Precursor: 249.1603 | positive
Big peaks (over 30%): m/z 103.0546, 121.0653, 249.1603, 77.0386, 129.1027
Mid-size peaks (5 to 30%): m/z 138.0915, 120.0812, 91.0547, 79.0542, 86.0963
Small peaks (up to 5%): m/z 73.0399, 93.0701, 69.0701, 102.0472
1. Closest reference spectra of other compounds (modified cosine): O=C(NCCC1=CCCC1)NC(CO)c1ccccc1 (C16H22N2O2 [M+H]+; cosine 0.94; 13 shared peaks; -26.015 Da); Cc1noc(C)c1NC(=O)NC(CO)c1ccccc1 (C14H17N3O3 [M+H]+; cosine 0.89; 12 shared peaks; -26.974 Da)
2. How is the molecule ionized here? [M+H]+
3. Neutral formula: C14H20N2O2
4. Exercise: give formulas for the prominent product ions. 138.0915 C8H12NO+; 129.1027 C6H13N2O+; 121.0653 C8H9O+; 120.0812 C8H10N+; 103.0546 C8H7+; 91.0547 C7H7+; 79.0542 C6H7+; 77.0386 C6H5+
5. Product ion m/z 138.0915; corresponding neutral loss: C6H9NO
6. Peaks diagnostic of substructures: 91.0547 = benzyl/tropylium, 77.0386 = phenyl
7. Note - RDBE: 6
8. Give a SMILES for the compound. O=C(NCCC1CC1)NC(CO)c1ccccc1
9. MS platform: Bruker timsTOF Pro 2
10. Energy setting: 20/40/60 eV combined
11. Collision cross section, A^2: 159.1
